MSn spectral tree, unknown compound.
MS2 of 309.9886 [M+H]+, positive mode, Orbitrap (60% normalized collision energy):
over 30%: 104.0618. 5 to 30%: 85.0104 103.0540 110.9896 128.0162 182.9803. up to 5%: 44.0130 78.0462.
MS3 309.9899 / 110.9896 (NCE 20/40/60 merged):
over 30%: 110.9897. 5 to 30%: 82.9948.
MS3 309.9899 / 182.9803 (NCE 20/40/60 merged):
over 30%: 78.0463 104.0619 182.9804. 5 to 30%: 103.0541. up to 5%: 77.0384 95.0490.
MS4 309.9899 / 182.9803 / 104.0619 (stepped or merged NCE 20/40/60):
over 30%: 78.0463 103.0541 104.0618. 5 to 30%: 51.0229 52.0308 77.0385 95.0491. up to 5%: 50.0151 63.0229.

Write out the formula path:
C13H13BrNOS+, minus C8H10BrN gives C5H3OS+
C13H13BrNOS+, minus C5H5NOS gives C8H8Br+, minus Br gives C8H8+
Formula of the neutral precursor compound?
C13H12BrNOS
Top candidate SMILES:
CC(NC(=O)c1cccs1)c1ccc(Br)cc1
